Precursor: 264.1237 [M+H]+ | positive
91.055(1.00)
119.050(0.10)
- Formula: C14H17NO4
- Formula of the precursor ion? C14H18NO4+
- Key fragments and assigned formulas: 119.050 C8H7O+; 91.055 C7H7+
- Translate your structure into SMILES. C1(O)(C(=O)O)CCN(C(=O)c2ccccc2C)CC1
- Which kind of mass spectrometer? Bruker timsTOF Pro 2
- CE: 60 eV
- CCS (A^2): 158.7
